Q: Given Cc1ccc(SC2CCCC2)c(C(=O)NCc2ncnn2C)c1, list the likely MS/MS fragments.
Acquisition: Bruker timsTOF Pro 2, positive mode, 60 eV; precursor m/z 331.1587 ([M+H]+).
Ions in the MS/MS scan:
over 30%: 79.055, 123.027, 142.078, 151.022, 153.070, 161.043, 167.086, 168.094, 171.027, 184.035, 185.043, 186.050, 201.074
5 to 30%: 141.071, 148.035, 160.035
Collision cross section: 180.5
